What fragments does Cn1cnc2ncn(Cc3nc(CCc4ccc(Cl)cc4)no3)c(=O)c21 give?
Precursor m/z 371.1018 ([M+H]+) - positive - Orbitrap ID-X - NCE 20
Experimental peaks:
<Mz>139.0311 163.0615 181.0533 181.0722 191.0565 233.0786 371.1020</Mz>
<I>2 12 3 9 26 8 100</I>
